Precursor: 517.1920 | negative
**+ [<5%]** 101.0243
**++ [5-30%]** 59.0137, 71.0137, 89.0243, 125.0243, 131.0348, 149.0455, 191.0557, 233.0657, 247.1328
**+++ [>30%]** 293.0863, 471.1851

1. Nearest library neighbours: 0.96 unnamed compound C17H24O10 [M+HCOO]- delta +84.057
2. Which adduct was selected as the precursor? [M+HCOO]-
3. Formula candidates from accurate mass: C21H34Cl2N6S (-1.0 ppm), C22H32O11 (-1.4 ppm), C15H29FN6O10 (+1.9 ppm); 124 CHNOPSFCl formulas within 5 ppm
4. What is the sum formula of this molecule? C22H32O11
5. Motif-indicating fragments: 59.0137 = acetate or sugar cross-ring ion
6. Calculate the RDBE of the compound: 7
7. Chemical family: Carbohydrates and carbohydrate conjugates
8. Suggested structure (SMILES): CC(C)=CCc1cc(OC2OC(COC3OCC(O)(CO)C3O)C(O)C(O)C2O)ccc1O
9. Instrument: Orbitrap ID-X
10. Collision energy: NCE 20
